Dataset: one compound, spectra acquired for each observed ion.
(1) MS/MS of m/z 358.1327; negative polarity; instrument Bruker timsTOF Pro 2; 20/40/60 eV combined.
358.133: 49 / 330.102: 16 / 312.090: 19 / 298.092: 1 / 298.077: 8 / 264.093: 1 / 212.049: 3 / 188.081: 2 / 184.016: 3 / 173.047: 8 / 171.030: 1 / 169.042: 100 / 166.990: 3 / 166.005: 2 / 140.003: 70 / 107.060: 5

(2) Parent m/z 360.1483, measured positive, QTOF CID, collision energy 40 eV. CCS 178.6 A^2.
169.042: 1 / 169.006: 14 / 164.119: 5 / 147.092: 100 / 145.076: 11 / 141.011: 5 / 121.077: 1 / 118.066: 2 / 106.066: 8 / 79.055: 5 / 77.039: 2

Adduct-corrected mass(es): 359.1400 from 358.1327 as [M-H]-; 359.1410 from 360.1483 as [M+H]+.
FORMULA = C19H22ClN3O2
FRAGMENTS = from the [M+H]+ precursor, 169.006 C8H6ClO2+; 147.092 C9H11N2+; 145.076 C9H9N2+; 141.011 C7H6ClO+; 106.066 C7H8N+
NAME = 2-(3-chloro-2-ethoxyphenyl)-N-(2-methyl-5,6,7,8-tetrahydroquinazolin-5-yl)acetamide
SMILES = c12nc(C)ncc1C(NC(=O)Cc1cccc(Cl)c1OCC)CCC2
